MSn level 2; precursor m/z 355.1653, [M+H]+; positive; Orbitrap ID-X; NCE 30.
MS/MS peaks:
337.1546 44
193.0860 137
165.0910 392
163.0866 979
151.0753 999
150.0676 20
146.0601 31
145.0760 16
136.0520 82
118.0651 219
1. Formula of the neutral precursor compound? C20H22N2O4
2. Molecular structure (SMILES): COc1cccc(CCC(=O)NC2Cc3ccccc3NC2=O)c1OC
